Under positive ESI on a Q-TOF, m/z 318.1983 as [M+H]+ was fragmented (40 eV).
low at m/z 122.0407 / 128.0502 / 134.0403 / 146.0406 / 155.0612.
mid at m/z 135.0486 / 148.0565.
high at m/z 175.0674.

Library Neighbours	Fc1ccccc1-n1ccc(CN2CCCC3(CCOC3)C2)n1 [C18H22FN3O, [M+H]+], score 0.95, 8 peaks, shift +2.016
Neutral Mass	317.1903
Formula	C18H24FN3O
Fragments	175.0674 C10H8FN2+
Smiles	CC(C)N(Cc1ccn(-c2ccccc2F)n1)C1CCOCC1
Name	N-{[1-(2-fluorophenyl)-1H-pyrazol-3-yl]methyl}-N-(propan-2-yl)oxan-4-amine
